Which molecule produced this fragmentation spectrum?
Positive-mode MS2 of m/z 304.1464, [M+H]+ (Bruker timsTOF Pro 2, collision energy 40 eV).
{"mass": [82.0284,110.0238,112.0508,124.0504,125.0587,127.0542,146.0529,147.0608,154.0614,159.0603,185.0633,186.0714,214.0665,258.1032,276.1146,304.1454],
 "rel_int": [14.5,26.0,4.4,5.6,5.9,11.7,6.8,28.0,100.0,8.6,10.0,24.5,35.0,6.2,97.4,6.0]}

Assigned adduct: [M+H]+. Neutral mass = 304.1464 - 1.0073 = 303.1391 Da.
The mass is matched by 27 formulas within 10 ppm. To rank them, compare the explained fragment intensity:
C16H18FN3O2 +2.7 ppm, 100%
C8H20ClF2N7O +1.8 ppm, 73%
C13H19F2N3O3 -1.1 ppm, 68%
C11H21N5O3S +8.6 ppm, 60%
C7H20F2N7O2P +2.3 ppm, 58%
Fragment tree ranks C16H18FN3O2 first (+2.7 ppm, RDBE 9).
Subformula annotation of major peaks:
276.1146 C14H15FN3O2+, loss of ethylene (C2H4)
154.0614 C6H8N3O2+, loss of C10H11F
147.0608 C10H8F+, loss of C6H11N3O2
127.0542 C10H7+, loss of C6H12FN3O2
82.0284 C4H4NO+, loss of C12H15FN2O
These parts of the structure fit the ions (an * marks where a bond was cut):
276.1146 *Oc1cc(N2CC(O)CC2c2cccc(F)c2)ncn1
82.0284 *C1CC(O)CN1*
Hence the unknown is CCOc1cc(N2CC(O)CC2c2cccc(F)c2)ncn1, corresponding to C16H18FN3O2.
